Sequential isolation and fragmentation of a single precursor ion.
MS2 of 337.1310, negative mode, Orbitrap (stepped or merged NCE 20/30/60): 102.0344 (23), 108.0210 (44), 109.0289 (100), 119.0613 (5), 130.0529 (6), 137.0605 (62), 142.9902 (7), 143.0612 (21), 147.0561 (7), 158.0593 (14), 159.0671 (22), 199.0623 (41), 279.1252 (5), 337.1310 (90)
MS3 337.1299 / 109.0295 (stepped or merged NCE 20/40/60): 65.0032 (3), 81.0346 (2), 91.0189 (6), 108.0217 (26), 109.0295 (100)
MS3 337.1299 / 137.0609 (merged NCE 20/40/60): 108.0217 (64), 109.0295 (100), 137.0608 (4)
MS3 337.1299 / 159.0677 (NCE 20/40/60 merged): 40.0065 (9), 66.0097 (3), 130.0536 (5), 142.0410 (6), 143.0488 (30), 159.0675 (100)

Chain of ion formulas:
C18H17N4O3-, minus C12H12N4O gives C6H5O2-
C18H17N4O3-, minus C10H8N4O gives C8H9O2-
C18H17N4O3-, minus C10H10O3 gives C8H7N4-
What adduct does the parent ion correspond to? [M-H]-
Assigned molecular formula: C18H18N4O3
Tentative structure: CCOc1ccccc1OCC(=O)NN=C1N=C(N)c2ccccc21
